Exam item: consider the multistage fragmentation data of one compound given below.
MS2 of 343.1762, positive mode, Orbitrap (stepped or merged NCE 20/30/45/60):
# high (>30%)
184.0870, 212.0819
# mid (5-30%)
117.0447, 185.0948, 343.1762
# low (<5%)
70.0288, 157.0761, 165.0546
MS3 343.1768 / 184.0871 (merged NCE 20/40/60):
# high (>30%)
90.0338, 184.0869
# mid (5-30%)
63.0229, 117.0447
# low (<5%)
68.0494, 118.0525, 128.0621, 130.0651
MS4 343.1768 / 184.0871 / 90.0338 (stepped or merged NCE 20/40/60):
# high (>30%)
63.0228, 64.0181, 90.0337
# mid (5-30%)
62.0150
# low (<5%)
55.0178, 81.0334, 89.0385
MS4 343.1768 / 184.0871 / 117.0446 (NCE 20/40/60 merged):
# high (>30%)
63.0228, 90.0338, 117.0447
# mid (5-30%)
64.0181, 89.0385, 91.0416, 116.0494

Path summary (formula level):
C18H23N4O3+, minus C7H13NO3 gives C11H10N3+, minus C5H6N2 gives C6H4N+
Adduct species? [M+H]+
Formula: C18H22N4O3
Q: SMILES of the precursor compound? O=C(c1ccc(-c2n[nH]c(C3CC3)n2)cc1)N1CCOCC1CCO
